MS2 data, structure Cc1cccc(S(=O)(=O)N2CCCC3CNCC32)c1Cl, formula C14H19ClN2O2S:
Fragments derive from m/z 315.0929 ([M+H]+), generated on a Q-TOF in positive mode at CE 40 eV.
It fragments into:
96.0813 (100), 125.0159 (77), 298.0674 (54), 95.0732 (51), 109.0887 (44), 188.9777 (42), 84.0813 (36), 94.0653 (32)
Collision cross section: 166.5
